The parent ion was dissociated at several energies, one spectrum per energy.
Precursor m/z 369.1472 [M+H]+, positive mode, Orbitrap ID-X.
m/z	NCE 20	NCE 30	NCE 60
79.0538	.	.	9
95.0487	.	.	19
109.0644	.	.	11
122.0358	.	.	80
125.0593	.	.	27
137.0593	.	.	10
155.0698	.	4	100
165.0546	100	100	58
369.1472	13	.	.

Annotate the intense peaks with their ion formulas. 165.0546 C9H9O3+; 137.0593 C8H9O2+; 125.0593 C7H9O2+; 122.0358 C7H6O2+; 109.0644 C7H9O+; 95.0487 C6H7O+
Anyone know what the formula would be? C17H24N2O5S
Deduced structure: COc1cc(OC)cc(C(=O)N2CCN(C3CCS(=O)(=O)C3)CC2)c1
